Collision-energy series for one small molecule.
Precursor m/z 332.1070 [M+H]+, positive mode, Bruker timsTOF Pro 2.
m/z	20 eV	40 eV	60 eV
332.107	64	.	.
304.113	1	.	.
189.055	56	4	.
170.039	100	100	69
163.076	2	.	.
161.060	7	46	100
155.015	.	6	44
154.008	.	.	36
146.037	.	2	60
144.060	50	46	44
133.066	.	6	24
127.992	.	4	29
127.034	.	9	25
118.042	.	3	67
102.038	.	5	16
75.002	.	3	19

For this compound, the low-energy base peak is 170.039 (C6H8N3OS+) and the high-energy base peak is 161.060 (C10H9O2+).
{"fragments": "189.055 C11H9O3+; 170.039 C6H8N3OS+; 161.060 C10H9O2+; 154.008 C5H4N3OS+; 144.060 C5H10N3S+; 133.066 C9H9O+; 127.992 C3H2N3OS+; 127.034 C5H7N2S+", "formula": "C16H17N3O3S", "smiles": "COc1ccc2occ(CC(=O)Nc3nnc(C(C)C)s3)c2c1"}
